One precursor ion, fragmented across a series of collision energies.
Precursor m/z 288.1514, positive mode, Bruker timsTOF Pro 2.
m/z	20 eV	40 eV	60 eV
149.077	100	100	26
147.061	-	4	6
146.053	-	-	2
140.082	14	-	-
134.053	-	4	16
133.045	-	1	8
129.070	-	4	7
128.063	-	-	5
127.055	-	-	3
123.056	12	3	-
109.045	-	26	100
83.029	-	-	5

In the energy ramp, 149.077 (C10H10F+) starts as the base peak and 109.045 (C7H6F+) ends as it.
How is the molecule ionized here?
[M+H]+
Exercise: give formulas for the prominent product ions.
149.077 C10H10F+, 140.082 C6H10N3O+, 134.053 C9H7F+, 123.056 C6H7N2O+, 109.045 C7H6F+
Molecular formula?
C16H18FN3O
Resolved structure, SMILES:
C(Cn1cccn1)C(=O)NC1CCCc2cc(F)ccc21
